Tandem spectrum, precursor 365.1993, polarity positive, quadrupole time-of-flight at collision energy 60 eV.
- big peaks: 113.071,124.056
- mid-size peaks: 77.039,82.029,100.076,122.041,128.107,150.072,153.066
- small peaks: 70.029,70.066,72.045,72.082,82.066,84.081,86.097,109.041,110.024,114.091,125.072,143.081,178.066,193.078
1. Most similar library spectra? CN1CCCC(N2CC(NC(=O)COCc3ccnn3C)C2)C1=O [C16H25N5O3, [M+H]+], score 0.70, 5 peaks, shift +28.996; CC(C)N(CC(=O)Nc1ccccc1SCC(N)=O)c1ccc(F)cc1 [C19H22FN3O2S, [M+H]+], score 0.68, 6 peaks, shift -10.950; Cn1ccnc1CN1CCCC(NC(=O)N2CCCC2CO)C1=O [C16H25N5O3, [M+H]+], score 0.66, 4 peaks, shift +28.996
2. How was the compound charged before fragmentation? [M+H]+
3. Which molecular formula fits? C18H25FN4O3
4. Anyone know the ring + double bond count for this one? 8
5. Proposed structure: O=C(NCCN1CCCOCC1)NC1CCN(c2ccccc2F)C1=O
